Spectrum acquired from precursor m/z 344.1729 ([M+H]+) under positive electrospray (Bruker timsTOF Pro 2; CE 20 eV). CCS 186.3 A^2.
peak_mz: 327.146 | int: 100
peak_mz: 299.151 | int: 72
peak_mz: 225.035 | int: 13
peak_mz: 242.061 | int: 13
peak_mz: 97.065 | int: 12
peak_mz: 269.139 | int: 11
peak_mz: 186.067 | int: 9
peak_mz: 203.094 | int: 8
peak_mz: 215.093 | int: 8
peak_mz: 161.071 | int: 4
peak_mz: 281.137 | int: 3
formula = C17H21N5O3
groups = amide; benzene ring
smiles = Cc1nn(-c2ccccc2)nc1C(=O)NCC1(C(N)=O)CCOCC1
